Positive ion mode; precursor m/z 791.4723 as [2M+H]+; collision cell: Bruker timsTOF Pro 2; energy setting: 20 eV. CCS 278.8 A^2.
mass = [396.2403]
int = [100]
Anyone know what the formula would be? C22H29N5O2
